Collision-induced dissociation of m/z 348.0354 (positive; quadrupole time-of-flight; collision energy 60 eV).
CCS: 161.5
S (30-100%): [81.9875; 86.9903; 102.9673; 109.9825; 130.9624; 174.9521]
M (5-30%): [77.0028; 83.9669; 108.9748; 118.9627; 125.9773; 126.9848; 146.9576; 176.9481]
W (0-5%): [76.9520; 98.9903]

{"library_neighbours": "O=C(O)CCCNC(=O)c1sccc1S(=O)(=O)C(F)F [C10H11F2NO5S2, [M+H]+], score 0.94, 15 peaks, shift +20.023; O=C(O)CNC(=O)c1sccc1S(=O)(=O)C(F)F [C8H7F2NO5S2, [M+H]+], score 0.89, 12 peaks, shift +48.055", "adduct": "[M+H]+", "candidate_formulas": "C11H13F4NO3S2 (+2.4 ppm), C10H11Cl2N7O3 (-5.5 ppm), C18H15Cl2NS (-6.1 ppm), C10H8F6N3O2P (+6.6 ppm); 112 CHNOPSFCl formulas within 10 ppm", "formula": "C11H13F4NO3S2", "smiles": "C(C)CN(CC(F)F)C(=O)c1sccc1S(=O)(=O)C(F)F"}
